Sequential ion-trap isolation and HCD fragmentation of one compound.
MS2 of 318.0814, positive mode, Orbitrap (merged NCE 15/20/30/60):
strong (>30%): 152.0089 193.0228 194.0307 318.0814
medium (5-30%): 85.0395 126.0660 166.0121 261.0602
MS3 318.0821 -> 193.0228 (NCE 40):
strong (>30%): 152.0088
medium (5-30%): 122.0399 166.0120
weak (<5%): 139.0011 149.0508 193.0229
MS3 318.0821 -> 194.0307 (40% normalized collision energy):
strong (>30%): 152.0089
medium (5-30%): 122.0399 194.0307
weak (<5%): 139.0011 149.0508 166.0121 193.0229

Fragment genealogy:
C14H13FN5OS+ -(C5H7N3O)-> C9H6FN2S+
C14H13FN5OS+ -(C5H6N3O)-> C9H7FN2S+
{"adduct": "[M+H]+", "formula": "C14H12FN5OS", "smiles": "c1(C(C)=NNc2nc(-c3ccc(F)cc3)cs2)nonc1C", "name": "N-[4-(4-Fluoro-phenyl)-3H-thiazol-2-ylidene]-N'-[1-(4-methyl-furazan-3-yl)-ethylidene]-hydrazine"}
